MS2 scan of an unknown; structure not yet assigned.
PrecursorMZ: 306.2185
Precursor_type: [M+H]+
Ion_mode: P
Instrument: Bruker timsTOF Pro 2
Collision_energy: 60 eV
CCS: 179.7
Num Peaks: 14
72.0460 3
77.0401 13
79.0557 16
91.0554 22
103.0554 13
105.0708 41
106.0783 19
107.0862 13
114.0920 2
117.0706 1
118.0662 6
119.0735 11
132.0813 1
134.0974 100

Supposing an [M+H]+ ion, M works out to 306.2185 - 1.0073 = 305.2112 Da.
10 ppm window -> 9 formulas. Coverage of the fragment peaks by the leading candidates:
C14H28FN3O3 -0.8 ppm, 28%
C17H27N3O2 +2.9 ppm, 99%
C10H24FN9O +8.0 ppm, 37%
C12H25F2N7 -8.9 ppm, 23%
The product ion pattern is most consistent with C17H27N3O2 (mass error +2.9 ppm, RDBE 6).
Annotated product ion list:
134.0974 C9H12N+, loss of C8H16N2O2
119.0735 C8H9N+, loss of C9H19N2O2
118.0662 C8H8N+, loss of C9H20N2O2
107.0862 C8H11+, loss of C9H17N3O2
106.0783 C8H10+, loss of C9H18N3O2
105.0708 C8H9+, loss of C9H19N3O2
103.0554 C8H7+, loss of C9H21N3O2
91.0554 C7H7+, loss of C10H21N3O2
77.0401 C6H5+, loss of C11H23N3O2; phenyl
Fragment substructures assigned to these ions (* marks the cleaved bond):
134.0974 *CNc1cc(C)cc(C)c1
119.0735 *Nc1cc(C)cc(C)c1
118.0662 *Nc1cc(C)cc(C)c1
107.0862 *c1cc(C)cc(C)c1
With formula C17H27N3O2, the structure that explains the spectrum is N(CCC(=O)NC(C)C)C(=O)CCNc1cc(C)cc(C)c1.
